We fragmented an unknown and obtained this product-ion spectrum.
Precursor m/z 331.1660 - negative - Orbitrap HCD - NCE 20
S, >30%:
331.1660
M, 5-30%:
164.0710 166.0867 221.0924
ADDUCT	[M-H]-
FORMULA	C18H24N2O4
SMILES	COC(=O)c1ccc(NC(=O)CNC(=O)C2CCCCC2)c(C)c1
NAME	Methyl 4-(2-(cyclohexanecarboxamido)acetamido)-3-methylbenzoate
